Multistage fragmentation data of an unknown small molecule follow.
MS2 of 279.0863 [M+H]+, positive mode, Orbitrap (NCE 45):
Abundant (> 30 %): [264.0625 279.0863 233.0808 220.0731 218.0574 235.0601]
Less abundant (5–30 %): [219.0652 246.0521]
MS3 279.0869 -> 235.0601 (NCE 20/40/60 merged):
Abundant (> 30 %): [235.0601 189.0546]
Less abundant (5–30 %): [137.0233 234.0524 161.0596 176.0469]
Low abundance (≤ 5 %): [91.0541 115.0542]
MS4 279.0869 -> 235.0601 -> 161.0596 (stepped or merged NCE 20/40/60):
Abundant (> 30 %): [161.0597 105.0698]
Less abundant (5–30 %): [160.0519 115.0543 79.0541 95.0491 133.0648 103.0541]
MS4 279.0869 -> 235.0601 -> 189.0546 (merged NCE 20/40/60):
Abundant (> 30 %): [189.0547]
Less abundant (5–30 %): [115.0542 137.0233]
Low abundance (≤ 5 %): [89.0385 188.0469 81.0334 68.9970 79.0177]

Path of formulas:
C14H15O6+ -(C2H4O)-> C12H11O5+ -(C2H2O3)-> C10H9O2+
C14H15O6+ -(C2H4O)-> C12H11O5+ -(CH2O2)-> C11H9O3+
Question: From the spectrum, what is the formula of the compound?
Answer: C14H14O6
Question: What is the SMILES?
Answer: C(CC(=O)O)c1cc(=O)c2c(OC)cc(OC)cc2o1
